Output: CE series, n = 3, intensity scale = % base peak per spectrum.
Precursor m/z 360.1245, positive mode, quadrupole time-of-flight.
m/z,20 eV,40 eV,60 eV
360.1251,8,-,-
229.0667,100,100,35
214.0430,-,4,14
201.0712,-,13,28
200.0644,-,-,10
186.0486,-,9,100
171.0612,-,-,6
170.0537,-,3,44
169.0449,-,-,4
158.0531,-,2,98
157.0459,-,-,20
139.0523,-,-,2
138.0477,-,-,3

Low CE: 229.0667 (C14H10FO2+) most intense. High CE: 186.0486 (C12H7FO+) most intense.
ADDUCT: [M+H]+
FORMULA: C19H18FNO5
SMILES: C(=O)(c1ccc(-c2ccc(OC)cc2)cc1F)N1CCOC(C(=O)O)C1
